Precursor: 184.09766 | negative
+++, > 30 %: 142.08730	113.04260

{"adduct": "[M-H]-", "neutral_mass": "185.1052", "candidate_formulas": "C9H15NO3 (-1.4 ppm)", "formula": "C9H15NO3", "neutral_losses": "C2H2O (ketene) to 142.08730", "groups": "carboxylic acid, amide", "smiles": "CC(=O)NC(C(=O)O)C1CCCC1", "name": "2-acetamido-2-cyclopentylacetic acid", "instrument": "Orbitrap ID-X", "collision_energy": "NCE 60%"}
